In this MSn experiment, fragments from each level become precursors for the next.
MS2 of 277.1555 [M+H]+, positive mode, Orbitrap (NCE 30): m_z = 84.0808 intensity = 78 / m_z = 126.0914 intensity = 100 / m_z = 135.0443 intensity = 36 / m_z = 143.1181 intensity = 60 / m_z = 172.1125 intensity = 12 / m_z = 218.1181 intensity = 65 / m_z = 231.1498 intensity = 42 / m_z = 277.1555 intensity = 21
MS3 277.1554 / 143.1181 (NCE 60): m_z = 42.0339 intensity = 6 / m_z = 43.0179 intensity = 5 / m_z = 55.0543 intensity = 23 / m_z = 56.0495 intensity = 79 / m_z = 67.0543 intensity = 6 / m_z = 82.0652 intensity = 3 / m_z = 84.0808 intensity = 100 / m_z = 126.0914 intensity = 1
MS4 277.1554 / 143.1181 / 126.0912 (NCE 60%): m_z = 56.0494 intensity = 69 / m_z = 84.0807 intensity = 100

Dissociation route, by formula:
C15H21N2O3+, minus C8H6O2 gives C7H15N2O+, minus H3N gives C7H12NO+
1. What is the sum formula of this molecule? C15H20N2O3
2. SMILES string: CC(=O)NC1CCCN(C(C(=O)O)c2ccccc2)C1
